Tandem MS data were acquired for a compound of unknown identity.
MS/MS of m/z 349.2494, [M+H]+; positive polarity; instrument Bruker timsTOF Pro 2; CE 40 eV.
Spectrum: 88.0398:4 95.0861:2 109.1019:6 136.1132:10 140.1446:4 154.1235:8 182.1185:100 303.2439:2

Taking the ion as [M+H]+, the neutral mass is 349.2494 - 1.0073 = 348.2421 Da.
There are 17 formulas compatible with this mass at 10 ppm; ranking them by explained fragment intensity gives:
C20H32N2O3 +2.4 ppm, 100%
C14H33N6O2P +5.3 ppm, 100%
C13H29FN8O2 +6.8 ppm, 100%
C15H30F2N6O -8.0 ppm, 97%
Parsimony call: C20H32N2O3 (+2.4 ppm, RDBE 6) beats C14H33N6O2P, which covers the fragments equally but needs more heteroatom kinds.
Explaining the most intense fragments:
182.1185 C10H16NO2+, loss of C10H17NO
154.1235 C9H16NO+, loss of C11H17NO2
136.1132 C9H14N+, loss of C11H19NO3
109.1019 C8H13+, loss of C12H20N2O3
88.0398 C3H6NO2+, loss of C17H27NO
Cleaved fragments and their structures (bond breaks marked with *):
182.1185 *CN1C(C(=O)O)CC2CCCCC21
154.1235 *C(=O)C1CC2CCCCC2N1*
136.1132 *N1CCCC2CCCCC21
109.1019 *CCC1CCCCC1*
The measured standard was 1-[2-(decahydroquinolin-1-yl)-2-oxoethyl]-octahydro-1H-indole-2-carboxylic acid (C20H32N2O3), SMILES O=C(O)C1CC2CCCCC2N1CC(=O)N1CCCC2CCCCC21.
